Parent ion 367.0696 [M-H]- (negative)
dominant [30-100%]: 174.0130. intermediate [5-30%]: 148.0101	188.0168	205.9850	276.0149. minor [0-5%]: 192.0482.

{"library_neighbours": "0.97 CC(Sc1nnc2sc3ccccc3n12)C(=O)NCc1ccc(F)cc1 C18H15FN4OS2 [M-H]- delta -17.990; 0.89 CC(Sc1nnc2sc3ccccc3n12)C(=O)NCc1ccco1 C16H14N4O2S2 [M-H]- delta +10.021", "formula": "C18H16N4OS2", "rdbe": "13", "name": "N-benzyl-2-{7-thia-2,4,5-triazatricyclo[6.4.0.0,2,6]dodeca-1(12),3,5,8,10-pentaen-3-ylsulfanyl}propanamide", "smiles": "O=C(NCc1ccccc1)C(C)Sc1nnc2sc3ccccc3n12", "instrument": "Bruker timsTOF Pro 2", "collision_energy": "40 eV", "ccs": "190.9"}
